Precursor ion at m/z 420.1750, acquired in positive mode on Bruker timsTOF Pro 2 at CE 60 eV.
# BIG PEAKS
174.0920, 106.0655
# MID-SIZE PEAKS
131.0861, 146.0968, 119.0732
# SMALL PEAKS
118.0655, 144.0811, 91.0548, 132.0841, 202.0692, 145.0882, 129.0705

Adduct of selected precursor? [M+H]+
What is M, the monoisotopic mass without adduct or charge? 419.1667
Best-matching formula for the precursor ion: C24H26N3O2S+
Fragment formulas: 174.0920 C11H12NO+; 131.0861 C10H11+; 106.0655 C7H8N+
m/z 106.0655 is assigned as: C7H8N+
If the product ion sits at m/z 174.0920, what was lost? C13H14N2OS
Diagnostic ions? 91.0548 = benzyl/tropylium
Candidate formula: C24H25N3O2S
Rings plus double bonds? 14
Identify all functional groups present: amide, lactam, benzene ring, thiazole
SMILES: c1cc(CNC(=O)Cc2csc(-c3ccc(C)cc3C)n2)ccc1N1CCCC1=O
